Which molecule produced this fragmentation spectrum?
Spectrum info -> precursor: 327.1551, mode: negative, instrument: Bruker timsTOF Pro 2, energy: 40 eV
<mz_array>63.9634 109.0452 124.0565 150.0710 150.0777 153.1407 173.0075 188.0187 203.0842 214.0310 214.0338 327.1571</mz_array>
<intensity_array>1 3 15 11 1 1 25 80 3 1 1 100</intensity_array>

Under [M-H]-, neutral M equals 327.1551 + 1.0073 = 328.1624 Da.
Only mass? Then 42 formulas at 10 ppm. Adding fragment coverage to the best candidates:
C14H19F3N6 +0.1 ppm, 98%
C16H25FN2O2S +0.9 ppm, 99%
C9H22F2N8OS +5.6 ppm, 97%
C16H25FN2O2S explains m/z 63.9634 as O2S-, a fragment for which C14H19F3N6 has no subformula.
C16H25FN2O2S (+0.9 ppm, RDBE 5) gives the best fit to the product ions.
Peak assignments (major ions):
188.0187 C7H7FNO2S-, loss of C9H17N
173.0075 C7H6FO2S-, loss of C9H18N2
109.0452 C7H6F-, loss of C9H18N2O2S
Each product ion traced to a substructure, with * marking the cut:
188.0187 *NS(=O)(=O)c1ccc(F)c(C)c1
173.0075 *S(=O)(=O)c1ccc(F)c(C)c1
109.0452 *c1ccc(F)c(C)c1
Pretty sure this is 4-fluoro-3-methyl-N-(2,2,6,6-tetramethylpiperidin-4-yl)benzene-1-sulfonamide, C16H25FN2O2S, SMILES Cc1cc(S(=O)(=O)NC2CC(C)(C)NC(C)(C)C2)ccc1F.
